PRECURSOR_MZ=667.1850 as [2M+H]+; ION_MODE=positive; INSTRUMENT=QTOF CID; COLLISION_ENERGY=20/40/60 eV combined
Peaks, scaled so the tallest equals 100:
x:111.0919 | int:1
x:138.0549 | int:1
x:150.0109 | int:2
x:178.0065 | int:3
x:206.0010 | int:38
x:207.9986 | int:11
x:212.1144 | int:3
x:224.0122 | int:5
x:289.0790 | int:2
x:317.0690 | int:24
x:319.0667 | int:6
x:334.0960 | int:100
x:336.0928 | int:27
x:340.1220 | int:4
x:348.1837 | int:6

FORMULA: C16H16ClN3O3
SMILES: CC1CN(C(=O)c2coc(-c3ccccc3Cl)n2)CC1C(N)=O
